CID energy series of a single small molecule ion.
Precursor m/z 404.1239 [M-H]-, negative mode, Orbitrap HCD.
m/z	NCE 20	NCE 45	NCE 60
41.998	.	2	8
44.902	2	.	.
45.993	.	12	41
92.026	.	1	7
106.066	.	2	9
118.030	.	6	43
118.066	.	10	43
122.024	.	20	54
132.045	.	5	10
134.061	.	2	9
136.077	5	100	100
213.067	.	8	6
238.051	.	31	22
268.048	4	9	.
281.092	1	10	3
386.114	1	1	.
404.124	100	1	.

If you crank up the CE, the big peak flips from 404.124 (C22H18N3O5-) to 136.077 (C8H10NO-).
Q: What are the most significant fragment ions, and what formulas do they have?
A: 238.051 C14H8NO3-, 136.077 C8H10NO-, 122.024 C6H4NO2-, 118.066 C8H8N-, 118.030 C7H4NO-, 45.993 NO2-
Q: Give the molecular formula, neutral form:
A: C22H19N3O5
Q: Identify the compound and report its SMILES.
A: O=C(Nc1ccccc1C(=O)Nc1ccc(CCO)cc1)c1ccc([N+](=O)[O-])cc1
